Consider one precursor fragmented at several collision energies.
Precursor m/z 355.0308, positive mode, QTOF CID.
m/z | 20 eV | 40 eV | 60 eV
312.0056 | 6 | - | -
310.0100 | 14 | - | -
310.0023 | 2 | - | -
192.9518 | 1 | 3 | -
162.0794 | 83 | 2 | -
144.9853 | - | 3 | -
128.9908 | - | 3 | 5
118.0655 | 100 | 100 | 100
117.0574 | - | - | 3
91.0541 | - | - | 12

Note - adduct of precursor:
[M+H]+
What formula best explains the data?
C15H12ClFN2O3S
What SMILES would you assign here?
NC(=O)C1Cc2ccccc2N1S(=O)(=O)c1ccc(F)cc1Cl
